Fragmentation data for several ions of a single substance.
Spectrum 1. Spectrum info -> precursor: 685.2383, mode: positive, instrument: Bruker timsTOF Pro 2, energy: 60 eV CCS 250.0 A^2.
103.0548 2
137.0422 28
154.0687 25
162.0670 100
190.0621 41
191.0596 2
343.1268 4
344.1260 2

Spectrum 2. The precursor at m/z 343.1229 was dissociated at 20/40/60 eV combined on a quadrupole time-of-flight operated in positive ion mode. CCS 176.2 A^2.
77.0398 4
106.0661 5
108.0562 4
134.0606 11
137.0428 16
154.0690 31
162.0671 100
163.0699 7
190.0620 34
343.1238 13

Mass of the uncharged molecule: 342.1155 from 685.2383 as [2M+H]+; 342.1156 from 343.1229 as [M+H]+.
Formula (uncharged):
C17H18N4O2S
Main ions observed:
from the [M+H]+ precursor, 190.0620 C9H8N3O2+; 162.0671 C8H8N3O+; 154.0690 C8H12NS+; 137.0428 C8H9S+; 108.0562 C5H6N3+
What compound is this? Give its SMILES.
Cc1[nH]c2ccnn2c(=O)c1CC(=O)N1CCCC1c1ccsc1
What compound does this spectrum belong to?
5-methyl-6-{2-oxo-2-[2-(thiophen-3-yl)pyrrolidin-1-yl]ethyl}-4H,7H-pyrazolo[1,5-a]pyrimidin-7-one
